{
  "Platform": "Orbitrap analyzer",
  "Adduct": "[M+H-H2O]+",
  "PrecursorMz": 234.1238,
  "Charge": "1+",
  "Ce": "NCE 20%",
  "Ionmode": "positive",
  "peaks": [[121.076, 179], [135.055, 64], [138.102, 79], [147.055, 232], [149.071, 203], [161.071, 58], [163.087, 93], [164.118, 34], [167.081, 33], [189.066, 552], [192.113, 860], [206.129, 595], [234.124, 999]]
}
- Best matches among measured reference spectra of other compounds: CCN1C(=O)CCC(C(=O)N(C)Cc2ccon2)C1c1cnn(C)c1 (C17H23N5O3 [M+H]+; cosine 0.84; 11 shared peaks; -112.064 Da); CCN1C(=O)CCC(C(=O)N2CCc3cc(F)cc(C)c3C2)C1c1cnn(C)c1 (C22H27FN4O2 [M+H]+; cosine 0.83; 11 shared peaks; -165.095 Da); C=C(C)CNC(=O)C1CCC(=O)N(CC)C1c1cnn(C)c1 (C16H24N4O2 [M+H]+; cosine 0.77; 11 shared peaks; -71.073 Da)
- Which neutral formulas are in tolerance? C12H17N3O3 (+0.4 ppm), C10H19F2N3S (+1.2 ppm), C7H18ClN7O (+3.8 ppm), C9H18FN3O4 (-4.2 ppm)
- Which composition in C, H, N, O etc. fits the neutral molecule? C12H17N3O3
- Suggested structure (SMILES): CCN1C(=O)CCC(C(=O)O)C1c1cnn(C)c1
- Molecule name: 1-ethyl-2-(1-methyl-1H-pyrazol-4-yl)-6-oxopiperidine-3-carboxylic acid
